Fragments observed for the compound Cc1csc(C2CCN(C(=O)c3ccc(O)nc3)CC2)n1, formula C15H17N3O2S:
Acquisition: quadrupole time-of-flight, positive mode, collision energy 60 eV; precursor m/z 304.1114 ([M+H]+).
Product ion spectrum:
# intense (> 30 %)
122.025 / 94.030
# moderate (5–30 %)
166.069 / 100.023 / 137.031 / 151.045 / 138.037
# faint (≤ 5 %)
140.053
Collision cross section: 167.4
